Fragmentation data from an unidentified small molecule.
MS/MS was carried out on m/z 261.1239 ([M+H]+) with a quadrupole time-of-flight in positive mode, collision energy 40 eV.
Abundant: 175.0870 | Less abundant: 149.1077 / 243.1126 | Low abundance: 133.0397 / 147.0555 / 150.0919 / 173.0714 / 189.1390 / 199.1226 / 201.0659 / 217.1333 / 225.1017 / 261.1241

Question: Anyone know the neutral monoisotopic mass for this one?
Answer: 260.1161
Question: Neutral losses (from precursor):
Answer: H2O (water) to 243.1126, CO2 (carbon dioxide) to 217.1333
Question: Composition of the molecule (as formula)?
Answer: C14H16N2O3
Question: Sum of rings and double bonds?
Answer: 8
Question: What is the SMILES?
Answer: O=C(O)C1(C(=O)Nc2cnc3c(c2)CCCC3)CC1
